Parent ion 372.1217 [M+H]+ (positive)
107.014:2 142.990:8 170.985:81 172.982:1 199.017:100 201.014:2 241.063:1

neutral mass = 371.1136
candidate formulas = C17H18N5O3P (-0.8 ppm), C17H22ClNO6 (+2.3 ppm), C21H22FNS2 (-9.0 ppm), C27H14FN (+9.2 ppm); 108 CHNOPSFCl formulas within 10 ppm
formula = C17H22ClNO6
precursor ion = C17H23ClNO6+
smiles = CCCOc1c(Cl)cc(C(=O)N2CCOCC2C(=O)O)cc1OCC
instrument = Bruker timsTOF Pro 2
collision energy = 40 eV
ccs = 187.7
